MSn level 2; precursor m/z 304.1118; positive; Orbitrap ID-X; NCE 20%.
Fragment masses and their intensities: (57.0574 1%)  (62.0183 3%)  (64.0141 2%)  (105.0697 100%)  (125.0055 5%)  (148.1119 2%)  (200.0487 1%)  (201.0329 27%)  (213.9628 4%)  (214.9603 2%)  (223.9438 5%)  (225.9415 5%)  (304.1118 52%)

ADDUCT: [M+H]+
FORMULA: C15H17N3O2S
NAME: N2-ETHYL-N4-(2-PHENYLETHYL)-1,3-THIAZOLE-2,4-DICARBOXAMIDE
SMILES: CCNC(=O)c1nc(C(=O)NCCc2ccccc2)cs1
